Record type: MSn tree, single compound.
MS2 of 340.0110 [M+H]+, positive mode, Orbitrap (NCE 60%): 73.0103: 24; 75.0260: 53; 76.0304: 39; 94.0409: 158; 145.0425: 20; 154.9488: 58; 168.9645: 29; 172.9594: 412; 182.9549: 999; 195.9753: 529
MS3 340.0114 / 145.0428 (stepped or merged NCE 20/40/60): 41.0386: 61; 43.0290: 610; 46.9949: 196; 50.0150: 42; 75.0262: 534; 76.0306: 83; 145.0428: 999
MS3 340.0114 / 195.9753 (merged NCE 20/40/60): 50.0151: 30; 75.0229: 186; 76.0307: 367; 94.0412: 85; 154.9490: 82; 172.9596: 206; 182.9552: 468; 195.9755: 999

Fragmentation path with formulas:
C13H15BrN3OS+, minus C8H6BrN gives C5H9N2OS+
C13H15BrN3OS+, minus C5H8N2OS gives C8H7BrN+
formula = C13H14BrN3OS
smiles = c1(C(C)=NNC2=NC(=O)C(CC)S2)ccc(Br)cc1
